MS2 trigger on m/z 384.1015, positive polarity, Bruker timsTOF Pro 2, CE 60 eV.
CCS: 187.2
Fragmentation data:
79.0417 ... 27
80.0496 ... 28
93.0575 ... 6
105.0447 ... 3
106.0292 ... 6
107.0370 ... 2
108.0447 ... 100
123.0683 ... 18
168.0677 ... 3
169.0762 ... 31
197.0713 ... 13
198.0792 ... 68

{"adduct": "[M+H]+", "formula": "C19H17N3O4S", "name": "N-{4-[(2-methoxyphenyl)sulfamoyl]phenyl}pyridine-4-carboxamide", "smiles": "c1cc(S(=O)(=O)Nc2ccccc2OC)ccc1NC(=O)c1ccncc1"}
